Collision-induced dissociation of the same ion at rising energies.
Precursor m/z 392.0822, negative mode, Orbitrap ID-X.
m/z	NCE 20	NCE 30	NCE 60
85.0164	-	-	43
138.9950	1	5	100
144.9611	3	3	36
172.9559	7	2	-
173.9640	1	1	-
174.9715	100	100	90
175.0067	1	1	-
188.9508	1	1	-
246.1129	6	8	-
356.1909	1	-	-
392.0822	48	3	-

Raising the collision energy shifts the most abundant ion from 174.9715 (C7H5Cl2O-) to 138.9950 (C7H4ClO-).
{"adduct": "[M-H]-", "fragments": "174.9715 C7H5Cl2O-, 144.9611 C6H3Cl2-, 138.9950 C7H4ClO-, 85.0164 C3H3NO2-", "formula": "C20H21Cl2NO3", "smiles": "O=C(NCC1(c2ccccc2)CCOCC1)C(O)c1cc(Cl)cc(Cl)c1"}
